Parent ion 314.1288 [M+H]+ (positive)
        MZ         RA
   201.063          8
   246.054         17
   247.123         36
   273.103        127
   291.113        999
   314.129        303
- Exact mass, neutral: 313.1215
- Chemical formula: C20H15N3O
- Precursor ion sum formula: C20H16N3O+
- Interpreted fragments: 273.103 C18H13N2O+, 247.123 C17H15N2+
- In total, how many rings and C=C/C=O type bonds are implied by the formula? 15
- Please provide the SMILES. N#CCC(=O)c1nn(-c2ccccc2)c2c1CCc1ccccc1-2
- Which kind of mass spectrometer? Orbitrap ID-X
- Collision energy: NCE 30
